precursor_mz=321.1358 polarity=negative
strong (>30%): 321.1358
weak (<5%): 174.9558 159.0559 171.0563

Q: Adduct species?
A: [M-H]-
Q: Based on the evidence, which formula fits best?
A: C18H18N4O2
Q: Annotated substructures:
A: amide; benzene ring; indole
Q: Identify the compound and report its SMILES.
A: Cc1ccc(=O)n(CC2CN(C(=O)c3ccc4cc[nH]c4c3)C2)n1
Q: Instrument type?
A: Orbitrap ID-X
Q: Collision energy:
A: NCE 20
